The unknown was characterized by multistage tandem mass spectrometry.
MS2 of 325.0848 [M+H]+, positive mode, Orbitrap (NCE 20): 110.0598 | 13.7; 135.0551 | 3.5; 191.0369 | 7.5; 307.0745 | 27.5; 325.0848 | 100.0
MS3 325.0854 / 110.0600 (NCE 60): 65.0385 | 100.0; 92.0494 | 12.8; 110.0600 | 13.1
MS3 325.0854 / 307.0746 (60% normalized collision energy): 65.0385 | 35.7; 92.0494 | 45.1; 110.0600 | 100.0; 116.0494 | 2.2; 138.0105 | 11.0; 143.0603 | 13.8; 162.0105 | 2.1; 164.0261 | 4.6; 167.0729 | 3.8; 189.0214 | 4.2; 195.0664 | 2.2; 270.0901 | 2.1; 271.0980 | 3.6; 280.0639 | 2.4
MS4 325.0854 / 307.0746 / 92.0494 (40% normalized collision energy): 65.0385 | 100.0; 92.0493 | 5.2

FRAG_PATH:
C17H14ClN4O+, minus H2O gives C17H12ClN4+, minus C11H6ClN3 gives C6H6N+
FORMULA	C17H13ClN4O
SMILES	O=C(NCc1ccccn1)c1ccnc(-c2ccc(Cl)cc2)n1
